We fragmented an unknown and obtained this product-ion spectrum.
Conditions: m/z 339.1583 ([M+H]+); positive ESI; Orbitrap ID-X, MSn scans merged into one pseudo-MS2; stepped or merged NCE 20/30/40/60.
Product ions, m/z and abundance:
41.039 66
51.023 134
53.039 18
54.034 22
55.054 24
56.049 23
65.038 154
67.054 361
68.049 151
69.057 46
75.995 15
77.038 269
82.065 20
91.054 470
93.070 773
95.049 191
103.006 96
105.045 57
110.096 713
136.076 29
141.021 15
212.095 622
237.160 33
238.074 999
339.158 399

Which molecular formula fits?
C16H23ClN4O2
What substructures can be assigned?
urea; piperidine; pyrrolidine; pyrazole; aryl chloride
Candidate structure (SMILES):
O=C(NC1CCOCC1)N1C2CCC1CC(n1cc(Cl)cn1)C2
